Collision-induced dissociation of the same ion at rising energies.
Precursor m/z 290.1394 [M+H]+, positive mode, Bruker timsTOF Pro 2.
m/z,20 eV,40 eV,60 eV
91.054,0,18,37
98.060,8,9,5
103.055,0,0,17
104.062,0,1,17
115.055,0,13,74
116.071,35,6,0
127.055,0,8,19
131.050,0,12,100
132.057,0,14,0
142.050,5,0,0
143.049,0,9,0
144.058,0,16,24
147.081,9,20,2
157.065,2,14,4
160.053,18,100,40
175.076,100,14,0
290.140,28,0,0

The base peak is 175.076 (C11H11O2+) when the collision energy is low and 131.050 (C9H7O+) when it is high.
Fragments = 175.076 C11H11O2+, 160.053 C10H8O2+, 157.065 C11H9O+, 147.081 C10H11O+, 144.058 C10H8O+, 132.057 C9H8O+, 131.050 C9H7O+, 127.055 C10H7+
Formula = C16H19NO4
Smiles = c1(OC)cccc(C2CC2C(=O)N2CCC(C(=O)O)C2)c1
